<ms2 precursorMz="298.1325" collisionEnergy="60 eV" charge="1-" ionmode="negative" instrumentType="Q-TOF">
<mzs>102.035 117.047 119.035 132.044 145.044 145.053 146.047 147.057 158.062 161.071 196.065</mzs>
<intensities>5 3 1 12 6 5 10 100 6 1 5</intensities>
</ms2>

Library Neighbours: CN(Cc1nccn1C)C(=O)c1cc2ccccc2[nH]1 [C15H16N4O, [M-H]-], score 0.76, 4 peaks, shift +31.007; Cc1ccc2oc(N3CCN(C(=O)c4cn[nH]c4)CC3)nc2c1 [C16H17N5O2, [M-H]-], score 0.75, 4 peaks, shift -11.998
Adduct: [M-H]-
Candidate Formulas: C15H17N5O2 (+5.2 ppm), C15H25NOS2 (+6.8 ppm), C10H15F2N9 (-6.9 ppm), C13H27Cl2NO2 (-7.0 ppm), C10H17F4N5O (+9.5 ppm); 26 CHNOPSFCl formulas within 10 ppm
Formula: C15H17N5O2
Smiles: c12ccc(C)cc1nc(N1CCC(c3nc(=O)[nH][nH]3)CC1)o2
